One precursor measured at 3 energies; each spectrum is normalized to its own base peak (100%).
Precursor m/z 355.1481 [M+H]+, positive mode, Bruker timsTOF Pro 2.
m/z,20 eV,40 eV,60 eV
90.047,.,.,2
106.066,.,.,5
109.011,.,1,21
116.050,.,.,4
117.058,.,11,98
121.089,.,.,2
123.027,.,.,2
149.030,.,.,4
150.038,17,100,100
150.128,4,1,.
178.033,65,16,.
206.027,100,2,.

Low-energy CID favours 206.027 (C10H8NO2S+), whereas high-energy CID favours 150.038 (C8H8NS+).
Q: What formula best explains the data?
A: C20H22N2O2S
Q: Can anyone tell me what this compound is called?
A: N-(2,5-dimethylphenyl)-N-ethyl-2-(3-oxo-3,4-dihydro-2H-1,4-benzothiazin-4-yl)acetamide
Q: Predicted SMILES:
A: C1Sc2ccccc2N(CC(=O)N(CC)c2cc(C)ccc2C)C1=O
